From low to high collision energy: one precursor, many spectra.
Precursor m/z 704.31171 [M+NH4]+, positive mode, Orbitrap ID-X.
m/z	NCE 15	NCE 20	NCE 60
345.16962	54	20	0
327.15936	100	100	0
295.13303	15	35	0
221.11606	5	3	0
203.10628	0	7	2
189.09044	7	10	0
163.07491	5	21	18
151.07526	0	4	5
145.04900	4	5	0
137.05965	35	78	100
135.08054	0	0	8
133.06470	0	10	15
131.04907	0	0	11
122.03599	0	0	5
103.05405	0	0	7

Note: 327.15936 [C20H23O4+] is the top peak at low CE, replaced by 137.05965 [C8H9O2+] once the energy is high.
1. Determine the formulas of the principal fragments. 345.16962 C20H25O5+; 327.15936 C20H23O4+; 295.13303 C19H19O3+; 189.09044 C12H13O2+; 163.07491 C10H11O2+; 137.05965 C8H9O2+; 133.06470 C9H9O+; 131.04907 C9H7O+
2. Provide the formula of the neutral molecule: C32H46O16
3. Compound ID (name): Secoisolariciresinol diglucoside
4. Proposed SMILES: COc1cc(CC(COC2OC(CO)C(O)C(O)C2O)C(COC2OC(CO)C(O)C(O)C2O)Cc2ccc(O)c(OC)c2)ccc1O
5. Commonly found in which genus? Linum
